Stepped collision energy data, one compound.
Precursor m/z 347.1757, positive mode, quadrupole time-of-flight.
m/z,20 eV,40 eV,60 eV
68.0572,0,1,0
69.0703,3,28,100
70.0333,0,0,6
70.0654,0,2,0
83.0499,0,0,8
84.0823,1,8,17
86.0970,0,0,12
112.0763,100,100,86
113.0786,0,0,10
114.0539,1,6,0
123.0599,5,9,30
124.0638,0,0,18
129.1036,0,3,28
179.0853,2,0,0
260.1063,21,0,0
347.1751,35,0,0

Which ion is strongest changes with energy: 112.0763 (C6H10NO+) at the low end, 69.0703 (C5H9+) at the high end.
{"adduct": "[M+H]+", "formula": "C14H26N4O4S", "smiles": "O=C(N1CCCCC1)N1CCN(S(=O)(=O)N2CCOCC2)CC1"}
